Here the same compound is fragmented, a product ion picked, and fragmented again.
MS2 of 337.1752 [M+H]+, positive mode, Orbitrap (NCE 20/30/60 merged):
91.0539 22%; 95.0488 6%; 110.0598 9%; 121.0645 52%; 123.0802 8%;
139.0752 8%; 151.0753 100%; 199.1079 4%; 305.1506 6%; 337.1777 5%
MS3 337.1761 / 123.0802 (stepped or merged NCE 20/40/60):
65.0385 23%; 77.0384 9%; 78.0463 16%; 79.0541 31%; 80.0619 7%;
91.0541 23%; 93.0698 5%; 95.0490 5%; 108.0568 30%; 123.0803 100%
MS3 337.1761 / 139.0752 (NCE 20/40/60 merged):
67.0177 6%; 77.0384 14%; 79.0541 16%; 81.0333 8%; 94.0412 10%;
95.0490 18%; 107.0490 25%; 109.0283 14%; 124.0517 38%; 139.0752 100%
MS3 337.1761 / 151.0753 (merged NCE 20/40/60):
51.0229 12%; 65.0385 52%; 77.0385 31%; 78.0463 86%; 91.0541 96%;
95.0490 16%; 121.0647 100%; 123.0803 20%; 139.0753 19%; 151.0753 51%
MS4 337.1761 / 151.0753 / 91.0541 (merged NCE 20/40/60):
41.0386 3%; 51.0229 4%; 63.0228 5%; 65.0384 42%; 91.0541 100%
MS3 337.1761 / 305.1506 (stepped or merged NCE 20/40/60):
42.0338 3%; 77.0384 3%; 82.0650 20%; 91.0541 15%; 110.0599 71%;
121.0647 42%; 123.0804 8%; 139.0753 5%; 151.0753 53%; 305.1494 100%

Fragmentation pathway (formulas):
C17H25N2O5+, minus C9H14N2O4 gives C8H11O+
C17H25N2O5+, minus C9H14N2O3 gives C8H11O2+
C17H25N2O5+, minus C8H14N2O3 gives C9H11O2+, minus C2H4O2 gives C7H7+
C17H25N2O5+, minus CH4O gives C16H21N2O4+
Question: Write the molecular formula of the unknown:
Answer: C17H24N2O5
Question: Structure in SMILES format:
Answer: COCCN1CC(C(=O)NCc2cc(OC)ccc2OC)CC1=O
Question: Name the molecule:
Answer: N-(2,5-DIMETHOXYBENZYL)-1-(2-METHOXYETHYL)-5-OXO-3-PYRROLIDINECARBOXAMIDE
